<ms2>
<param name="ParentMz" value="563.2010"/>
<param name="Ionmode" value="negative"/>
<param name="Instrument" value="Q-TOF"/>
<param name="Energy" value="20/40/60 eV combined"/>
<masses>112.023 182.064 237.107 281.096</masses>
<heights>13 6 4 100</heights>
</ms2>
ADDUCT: [2M-H]-
NEUTRAL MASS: 282.1038
FORMULA: C13H18N2O3S
FRAGMENTS: 281.096 C13H17N2O3S-, 237.107 C12H17N2OS-, 112.023 C5H6NS-
RDBE: 6
GROUPS: carboxylic acid, amide, thiazole
SMILES: CCc1ncc(C(=O)NC2(C(=O)O)CCCCC2)s1
NAME: 1-(2-ethyl-1,3-thiazole-5-amido)cyclohexane-1-carboxylic acid
